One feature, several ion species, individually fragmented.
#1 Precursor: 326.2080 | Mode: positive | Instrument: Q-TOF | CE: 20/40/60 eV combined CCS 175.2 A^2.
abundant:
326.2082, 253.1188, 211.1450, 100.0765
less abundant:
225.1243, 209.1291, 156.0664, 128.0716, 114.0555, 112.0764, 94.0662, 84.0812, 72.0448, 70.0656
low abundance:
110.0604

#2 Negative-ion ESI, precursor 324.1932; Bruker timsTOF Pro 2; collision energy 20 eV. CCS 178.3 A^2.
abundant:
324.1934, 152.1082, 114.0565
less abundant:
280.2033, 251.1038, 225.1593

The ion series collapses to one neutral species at 325.2007 from 326.2080 as [M+H]+; 325.2005 from 324.1932 as [M-H]-.
{"formula": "C16H27N3O4", "fragments": "from the [M+H]+ precursor, 253.1188 C12H17N2O4+, 211.1450 C11H19N2O2+, 100.0765 C5H10NO+, 72.0448 C3H6NO+, 70.0656 C4H8N+", "smiles": "C1CCC(C(=O)N(CC(=O)O)C2CC2)CN1C(=O)N(CC)CC"}
